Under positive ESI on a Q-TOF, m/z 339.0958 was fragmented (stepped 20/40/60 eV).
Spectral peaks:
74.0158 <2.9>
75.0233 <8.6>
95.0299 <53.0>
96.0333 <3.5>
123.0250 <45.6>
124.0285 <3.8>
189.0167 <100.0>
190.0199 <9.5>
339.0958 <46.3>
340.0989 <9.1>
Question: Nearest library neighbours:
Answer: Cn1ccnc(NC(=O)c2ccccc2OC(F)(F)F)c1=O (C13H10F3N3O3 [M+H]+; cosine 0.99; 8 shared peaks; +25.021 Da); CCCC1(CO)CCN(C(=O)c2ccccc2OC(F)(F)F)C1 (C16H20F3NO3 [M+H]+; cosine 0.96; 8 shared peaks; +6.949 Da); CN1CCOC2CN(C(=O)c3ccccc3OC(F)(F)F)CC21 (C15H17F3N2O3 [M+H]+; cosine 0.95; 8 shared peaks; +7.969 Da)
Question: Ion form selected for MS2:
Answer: [M+H]+
Question: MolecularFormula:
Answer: C16H13F3N2O3
Question: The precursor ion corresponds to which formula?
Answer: C16H14F3N2O3+
Question: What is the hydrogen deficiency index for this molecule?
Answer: 10
Question: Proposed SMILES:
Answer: CC1CN(C(=O)c2ccccc2OC(F)(F)F)c2cccnc2O1
